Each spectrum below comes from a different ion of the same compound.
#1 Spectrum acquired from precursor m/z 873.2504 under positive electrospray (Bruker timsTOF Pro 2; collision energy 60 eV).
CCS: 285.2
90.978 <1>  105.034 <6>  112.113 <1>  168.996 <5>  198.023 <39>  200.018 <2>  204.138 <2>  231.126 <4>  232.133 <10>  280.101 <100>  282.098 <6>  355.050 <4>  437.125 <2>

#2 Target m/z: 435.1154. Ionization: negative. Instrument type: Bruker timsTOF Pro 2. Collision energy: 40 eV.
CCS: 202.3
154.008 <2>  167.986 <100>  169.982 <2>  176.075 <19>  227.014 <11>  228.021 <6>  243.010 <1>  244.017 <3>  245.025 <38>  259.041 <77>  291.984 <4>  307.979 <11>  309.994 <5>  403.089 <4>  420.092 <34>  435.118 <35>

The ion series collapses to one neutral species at 436.1216 from 873.2504 as [2M+H]+; 436.1227 from 435.1154 as [M-H]-.
formula	C21H25ClN2O4S
fragments	from the [M-H]- precursor, 420.092 C20H21ClN2O4S-, 307.979 C13H7ClNO4S-, 228.021 C13H7ClNO-, 176.075 C7H14NO2S-, 167.986 C7H3ClNO2-
smiles	COc1ccc(Cl)cc1NC(=O)c1cccc(S(=O)(=O)N(C)C2CCCCC2)c1
